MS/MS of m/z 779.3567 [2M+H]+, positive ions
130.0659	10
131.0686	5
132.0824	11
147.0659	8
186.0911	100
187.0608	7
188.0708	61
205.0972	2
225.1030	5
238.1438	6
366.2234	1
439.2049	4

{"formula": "C23H23N3O3", "diagnostic_ions": "130.0659 = indolylmethyl (quinolinium)", "class": "Organic acids and derivatives > Carboxylic acids and derivatives", "smiles": "O=C(CCCc1c[nH]c2ccccc12)NC(Cc1c[nH]c2ccccc12)C(=O)O", "instrument": "Bruker timsTOF Pro 2", "collision_energy": "60 eV", "ccs": "271.6"}
